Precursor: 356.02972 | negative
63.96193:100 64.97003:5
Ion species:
[M+Cl]-
Possible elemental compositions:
C11H11ClF3N5O (-0.3 ppm), C13H17ClFNO3S (+0.5 ppm), C22H11NS (-2.8 ppm), C16H16ClNO2S (+4.0 ppm); 38 CHNOPSFCl formulas within 5 ppm
Molecular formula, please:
C13H17ClFNO3S
What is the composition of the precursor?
C13H17Cl2FNO3S-
Top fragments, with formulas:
64.97003 HO2S-, 63.96193 O2S-
Which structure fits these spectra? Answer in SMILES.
O=S(=O)(Cc1ccc(F)c(Cl)c1)NC1CCCOCC1
Instrument:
Orbitrap ID-X
Collision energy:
60% (normalized)
